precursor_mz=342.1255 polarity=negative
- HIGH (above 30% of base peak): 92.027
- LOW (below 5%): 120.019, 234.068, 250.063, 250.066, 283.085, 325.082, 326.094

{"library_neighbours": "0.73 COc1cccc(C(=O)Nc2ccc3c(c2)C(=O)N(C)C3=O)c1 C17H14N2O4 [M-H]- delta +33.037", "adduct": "[M-H]-", "neutral_mass": "343.1321", "formula": "C21H17N3O2", "fragments": "234.068 C14H8N3O-", "smiles": "COc1ccc(C(=O)Nc2c(-c3ccccc3)nc3ccccn23)cc1", "instrument": "Bruker timsTOF Pro 2", "collision_energy": "60 eV", "ccs": "188.3"}
